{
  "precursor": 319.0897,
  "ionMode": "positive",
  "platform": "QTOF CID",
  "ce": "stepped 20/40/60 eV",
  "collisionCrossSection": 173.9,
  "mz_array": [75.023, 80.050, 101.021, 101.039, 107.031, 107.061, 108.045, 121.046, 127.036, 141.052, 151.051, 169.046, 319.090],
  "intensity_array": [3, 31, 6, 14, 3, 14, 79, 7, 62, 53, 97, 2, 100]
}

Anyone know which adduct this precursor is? [M+H]+
Mass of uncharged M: 318.0816
Which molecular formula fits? C16H12F2N2O3
SMILES: O=C(CCc1ccc(F)c(F)c1)Nc1ccc2oc(=O)[nH]c2c1
Record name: 3-(3,4-difluorophenyl)-N-(2-oxo-2,3-dihydro-1,3-benzoxazol-5-yl)propanamide
